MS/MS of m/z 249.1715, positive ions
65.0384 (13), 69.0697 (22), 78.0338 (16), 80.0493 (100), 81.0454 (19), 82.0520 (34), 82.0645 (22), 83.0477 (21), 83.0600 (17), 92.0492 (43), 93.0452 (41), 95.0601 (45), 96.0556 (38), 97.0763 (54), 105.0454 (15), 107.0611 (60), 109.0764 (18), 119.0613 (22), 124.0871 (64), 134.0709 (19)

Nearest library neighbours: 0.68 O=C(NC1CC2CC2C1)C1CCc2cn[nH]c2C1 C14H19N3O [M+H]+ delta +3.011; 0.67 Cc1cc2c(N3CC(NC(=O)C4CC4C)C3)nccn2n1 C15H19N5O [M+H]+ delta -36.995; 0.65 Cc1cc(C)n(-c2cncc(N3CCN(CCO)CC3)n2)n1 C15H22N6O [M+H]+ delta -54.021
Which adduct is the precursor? [M+H]+
Monoisotopic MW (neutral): 248.1637
Formulas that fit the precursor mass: C13H20N4O (+2.1 ppm), C13H28S2 (+4.0 ppm), C11H25N2O2P (-4.6 ppm), C12H25ClN2O (-5.3 ppm), C12H24O5 (+7.5 ppm); 6 CHNOPSFCl formulas within 10 ppm
Which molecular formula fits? C13H20N4O
Key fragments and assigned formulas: 124.0871 C6H10N3+; 107.0611 C6H7N2+; 95.0601 C5H7N2+; 92.0492 C6H6N+; 80.0493 C5H6N+
Proposed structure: CC1CC(C(=O)Nc2cn[nH]c2C2CCNC2)C1
Instrument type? Bruker timsTOF Pro 2
Which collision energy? 60 eV
Collision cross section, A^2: 161.7
